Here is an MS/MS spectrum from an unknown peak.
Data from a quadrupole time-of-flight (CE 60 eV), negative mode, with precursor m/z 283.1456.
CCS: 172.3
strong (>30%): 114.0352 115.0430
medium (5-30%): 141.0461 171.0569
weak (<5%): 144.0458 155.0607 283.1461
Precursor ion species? [M-H]-
What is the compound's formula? C17H20N2O2
Q: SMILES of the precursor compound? O=C(c1ccc2cc[nH]c2c1)N1CCOC2CCCCC21
